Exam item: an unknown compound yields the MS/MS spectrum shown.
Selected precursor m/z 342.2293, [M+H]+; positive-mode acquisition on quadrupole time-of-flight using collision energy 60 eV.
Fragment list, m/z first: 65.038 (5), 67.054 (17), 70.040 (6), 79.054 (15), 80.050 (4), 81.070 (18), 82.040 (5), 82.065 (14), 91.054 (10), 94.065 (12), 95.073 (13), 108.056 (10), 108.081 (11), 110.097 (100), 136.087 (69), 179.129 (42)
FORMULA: C19H27N5O
RDBE: 9
GROUPS: amide; tertiary amine; benzene ring; piperidine
SMILES: O=C(CN1CCCC(Cn2cncn2)C1)NCCCc1ccccc1
